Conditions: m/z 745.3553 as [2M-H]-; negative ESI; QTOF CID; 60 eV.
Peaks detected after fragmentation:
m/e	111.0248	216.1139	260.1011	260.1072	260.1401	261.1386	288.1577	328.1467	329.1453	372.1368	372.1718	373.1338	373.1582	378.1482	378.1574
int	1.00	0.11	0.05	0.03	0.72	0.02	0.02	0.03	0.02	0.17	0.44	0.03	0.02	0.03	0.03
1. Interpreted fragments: 260.1401 C14H18N3O2-; 216.1139 C12H14N3O-; 111.0248 C6H4FO-
2. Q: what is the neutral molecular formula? C20H24FN3O3
3. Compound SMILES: CC1Cc2c(C(=O)N3CCC(Oc4cccc(F)c4)CC3)n[nH]c2C(C)O1
